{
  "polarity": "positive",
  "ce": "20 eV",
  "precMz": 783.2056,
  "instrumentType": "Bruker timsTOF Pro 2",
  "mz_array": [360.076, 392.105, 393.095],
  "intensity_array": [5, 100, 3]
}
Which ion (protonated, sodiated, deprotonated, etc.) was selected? [2M+H]+. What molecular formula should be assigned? C18H15F2N3O5. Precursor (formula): C36H31F4N6O10+. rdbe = 12.
